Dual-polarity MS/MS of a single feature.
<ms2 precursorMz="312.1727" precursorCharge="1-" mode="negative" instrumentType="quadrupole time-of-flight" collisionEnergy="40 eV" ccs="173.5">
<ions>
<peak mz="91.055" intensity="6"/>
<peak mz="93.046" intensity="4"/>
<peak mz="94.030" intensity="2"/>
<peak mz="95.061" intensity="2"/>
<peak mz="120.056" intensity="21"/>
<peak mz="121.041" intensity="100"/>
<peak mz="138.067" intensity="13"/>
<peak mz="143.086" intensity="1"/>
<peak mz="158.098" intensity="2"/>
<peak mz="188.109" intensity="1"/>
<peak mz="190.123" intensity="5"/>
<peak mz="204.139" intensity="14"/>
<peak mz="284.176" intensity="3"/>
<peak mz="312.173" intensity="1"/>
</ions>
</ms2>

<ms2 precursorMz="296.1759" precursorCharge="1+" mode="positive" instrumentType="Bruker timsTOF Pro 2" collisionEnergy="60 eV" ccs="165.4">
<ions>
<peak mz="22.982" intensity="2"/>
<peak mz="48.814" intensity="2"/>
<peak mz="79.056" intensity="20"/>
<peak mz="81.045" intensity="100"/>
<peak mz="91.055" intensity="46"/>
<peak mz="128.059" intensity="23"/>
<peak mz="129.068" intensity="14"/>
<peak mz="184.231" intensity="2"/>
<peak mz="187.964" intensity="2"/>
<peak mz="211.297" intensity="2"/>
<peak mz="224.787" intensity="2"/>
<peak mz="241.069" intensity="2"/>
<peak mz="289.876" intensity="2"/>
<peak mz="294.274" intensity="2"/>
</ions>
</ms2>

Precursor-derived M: 313.1800 from 312.1727 as [M-H]-, 313.1792 from 296.1759 as [M+H-H2O]+.
FORMULA: C18H23N3O2
FRAGMENTS: from the [M-H]- precursor, 204.139 C13H18NO-; 138.067 C6H8N3O-; 121.041 C6H5N2O-; 120.056 C6H6N3-; 91.055 C7H7-
SMILES: O=C(CCc1c[nH]cn1)N1CCCC1(CO)Cc1ccccc1
